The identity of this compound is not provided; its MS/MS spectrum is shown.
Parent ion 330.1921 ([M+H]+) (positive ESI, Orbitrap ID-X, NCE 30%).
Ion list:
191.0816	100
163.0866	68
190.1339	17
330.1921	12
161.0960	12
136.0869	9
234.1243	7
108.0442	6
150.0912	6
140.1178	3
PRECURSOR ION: C17H24N5O2+
FORMULA: C17H23N5O2
SMILES: Cc1cc(C)n(CCNC(=O)C(C)n2nc3c(cc2=O)CCC3)n1
